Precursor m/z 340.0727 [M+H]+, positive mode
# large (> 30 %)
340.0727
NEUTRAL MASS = 339.0654
FORMULA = C14H15Cl2N5O
INSTRUMENT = Orbitrap ID-X
COLLISION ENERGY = 20% (normalized)
